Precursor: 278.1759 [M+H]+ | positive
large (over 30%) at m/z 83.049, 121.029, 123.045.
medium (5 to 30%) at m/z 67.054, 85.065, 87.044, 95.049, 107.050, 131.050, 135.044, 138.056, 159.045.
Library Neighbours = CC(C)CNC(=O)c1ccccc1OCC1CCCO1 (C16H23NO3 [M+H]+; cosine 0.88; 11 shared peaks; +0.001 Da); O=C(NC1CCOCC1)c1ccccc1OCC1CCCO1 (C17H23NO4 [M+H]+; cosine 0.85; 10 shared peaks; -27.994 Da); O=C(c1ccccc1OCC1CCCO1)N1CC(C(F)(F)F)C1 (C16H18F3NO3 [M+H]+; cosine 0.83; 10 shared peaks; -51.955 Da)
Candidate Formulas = C13H24FNO4 (-1.1 ppm), C16H23NO3 (+3.0 ppm), C11H24ClN5O (+6.1 ppm), C9H20FN7O2 (+8.6 ppm); 9 CHNOPSFCl formulas within 10 ppm
Formula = C16H23NO3
Fragments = 123.045 C7H7O2+, 121.029 C7H5O2+, 83.049 C5H7O+
Smiles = c1cccc(C(=O)NC(C)CC)c1OCC1CCCO1
Instrument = Bruker timsTOF Pro 2
Collision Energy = 40 eV
Ccs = 166.4
